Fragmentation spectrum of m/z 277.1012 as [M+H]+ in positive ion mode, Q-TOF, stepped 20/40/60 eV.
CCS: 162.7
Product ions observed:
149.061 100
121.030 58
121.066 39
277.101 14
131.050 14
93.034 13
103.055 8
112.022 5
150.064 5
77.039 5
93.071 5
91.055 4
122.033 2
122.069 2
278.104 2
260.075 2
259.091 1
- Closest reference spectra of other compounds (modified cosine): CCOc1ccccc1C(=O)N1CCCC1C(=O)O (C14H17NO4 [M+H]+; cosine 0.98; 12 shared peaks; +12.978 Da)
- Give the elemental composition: C14H16N2O2S
- Assign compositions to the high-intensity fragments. 149.061 C9H9O2+, 121.066 C8H9O+, 121.030 C7H5O2+
- Moieties: amide; benzene ring; thiazole
- Inferred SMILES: CCOc1ccccc1C(=O)NCc1csc(C)n1
